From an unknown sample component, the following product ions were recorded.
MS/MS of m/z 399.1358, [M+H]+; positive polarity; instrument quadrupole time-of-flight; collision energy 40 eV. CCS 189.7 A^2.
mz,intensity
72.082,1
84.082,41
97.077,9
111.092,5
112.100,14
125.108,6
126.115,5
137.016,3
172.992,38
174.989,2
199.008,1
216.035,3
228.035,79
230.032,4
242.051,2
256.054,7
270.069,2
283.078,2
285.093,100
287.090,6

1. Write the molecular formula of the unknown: C18H24Cl2N4O2
2. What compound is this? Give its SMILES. COCc1noc(C(C)N2CCN(CCc3ccc(Cl)c(Cl)c3)CC2)n1
